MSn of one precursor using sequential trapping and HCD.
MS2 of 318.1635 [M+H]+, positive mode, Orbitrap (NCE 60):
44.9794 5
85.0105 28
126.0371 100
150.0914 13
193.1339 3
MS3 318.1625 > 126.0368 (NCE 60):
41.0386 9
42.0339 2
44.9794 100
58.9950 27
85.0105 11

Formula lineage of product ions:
C17H24N3OS+ -(C11H16N2O)-> C6H8NS+
1. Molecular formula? C17H23N3OS
2. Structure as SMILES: COc1ccccc1N1CCN(Cc2sc(C)nc2C)CC1
